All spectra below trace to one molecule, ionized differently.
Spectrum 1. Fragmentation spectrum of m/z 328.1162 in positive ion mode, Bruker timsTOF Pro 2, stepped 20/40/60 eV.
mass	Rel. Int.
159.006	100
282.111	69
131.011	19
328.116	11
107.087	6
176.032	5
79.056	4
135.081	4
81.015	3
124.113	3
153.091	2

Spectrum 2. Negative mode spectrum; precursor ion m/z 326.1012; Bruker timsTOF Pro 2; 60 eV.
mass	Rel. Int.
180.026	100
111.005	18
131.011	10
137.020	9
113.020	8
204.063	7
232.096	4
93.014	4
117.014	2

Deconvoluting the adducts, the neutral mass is 327.1089 from 328.1162 as [M+H]+; 327.1085 from 326.1012 as [M-H]-.
Q: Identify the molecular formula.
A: C16H16F3NO3
Q: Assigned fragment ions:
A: from the [M+H]+ precursor, 282.111 C15H15F3NO+; 176.032 C7H5F3NO+; 159.006 C7H2F3O+; 131.011 C6H2F3+
Q: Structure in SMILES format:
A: O=C(O)C1CC2CCCCC2N1C(=O)c1ccc(F)c(F)c1F
Q: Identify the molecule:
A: 1-(2,3,4-trifluorobenzoyl)-octahydro-1H-indole-2-carboxylic acid
